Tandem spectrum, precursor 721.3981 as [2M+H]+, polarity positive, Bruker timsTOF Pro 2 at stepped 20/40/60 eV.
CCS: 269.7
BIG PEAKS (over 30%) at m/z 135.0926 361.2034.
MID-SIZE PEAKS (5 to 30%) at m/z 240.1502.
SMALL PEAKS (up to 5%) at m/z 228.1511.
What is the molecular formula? C22H24N4O. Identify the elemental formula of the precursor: C44H49N8O2+. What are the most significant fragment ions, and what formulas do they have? 361.2034 C22H25N4O+; 240.1502 C15H18N3+; 135.0926 C8H11N2+. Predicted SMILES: O=C(Nc1ccccc1)C(NCc1cc2n(n1)CCCC2)c1ccccc1.
